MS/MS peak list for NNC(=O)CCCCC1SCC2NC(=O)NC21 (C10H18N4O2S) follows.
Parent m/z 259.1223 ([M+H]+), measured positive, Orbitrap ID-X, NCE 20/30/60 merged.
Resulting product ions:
Strong (above 30% of base peak): [227.085, 259.123]
Medium (5-30%): [97.010, 97.039, 105.070, 123.026, 241.112]
Weak (below 5%): [67.054, 79.054, 139.058, 166.069, 167.053, 184.079, 199.090, 209.075, 224.086]
